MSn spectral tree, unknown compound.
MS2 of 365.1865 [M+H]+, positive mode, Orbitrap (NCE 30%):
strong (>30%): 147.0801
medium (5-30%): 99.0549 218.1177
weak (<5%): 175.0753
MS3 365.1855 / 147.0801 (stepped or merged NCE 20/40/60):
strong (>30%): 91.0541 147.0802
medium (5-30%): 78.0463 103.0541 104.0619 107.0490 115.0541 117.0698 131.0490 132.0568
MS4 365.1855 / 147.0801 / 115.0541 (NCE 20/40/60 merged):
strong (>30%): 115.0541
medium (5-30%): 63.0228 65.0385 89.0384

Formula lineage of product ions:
C22H25N2O3+, minus C12H14N2O2 gives C10H11O+, minus CH4O gives C9H7+
formula	C22H24N2O3
name	4-(6-methoxy-2,3-dihydro-1H-indene-1-carbonyl)-3-(2-methylphenyl)piperazin-2-one
smiles	C1Cc2ccc(OC)cc2C1C(=O)N1CCNC(=O)C1c1ccccc1C
